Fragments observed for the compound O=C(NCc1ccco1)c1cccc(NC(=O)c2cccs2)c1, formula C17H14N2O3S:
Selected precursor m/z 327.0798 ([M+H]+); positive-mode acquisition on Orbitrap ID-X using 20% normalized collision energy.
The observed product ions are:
dominant (above 30% of base peak): [230.0267 [C12H8NO2S+]]
intermediate (5-30%): [81.0331 [C5H5O+], 259.0533 [C13H11N2O2S+]]
